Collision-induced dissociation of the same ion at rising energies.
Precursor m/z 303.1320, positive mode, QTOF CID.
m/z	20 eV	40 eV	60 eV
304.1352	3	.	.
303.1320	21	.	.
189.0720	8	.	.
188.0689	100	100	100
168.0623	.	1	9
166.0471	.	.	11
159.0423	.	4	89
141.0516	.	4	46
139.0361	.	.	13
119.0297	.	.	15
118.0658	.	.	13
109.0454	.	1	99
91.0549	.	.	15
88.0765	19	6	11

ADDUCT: [M+H]+
FRAGMENTS: 188.0689 C9H9F3N+; 159.0423 C8H6F3+; 88.0765 C4H10NO+
FORMULA: C14H17F3N2O2
SMILES: Cc1ccc(C(F)(F)F)cc1NCC(=O)N1CCOCC1
NAME: 2-{[2-methyl-5-(trifluoromethyl)phenyl]amino}-1-(morpholin-4-yl)ethan-1-one
